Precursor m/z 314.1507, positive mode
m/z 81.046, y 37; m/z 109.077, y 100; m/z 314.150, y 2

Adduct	[M+H]+
Formula	C17H19N3O3
Fragments	109.077 C6H9N2+; 81.046 C4H5N2+
Smiles	CCn1cc(CN(C)Cc2c(C(=O)O)oc3ccccc23)cn1
Instrument	Bruker timsTOF Pro 2
Collision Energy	stepped 20/40/60 eV
Ccs	173.4
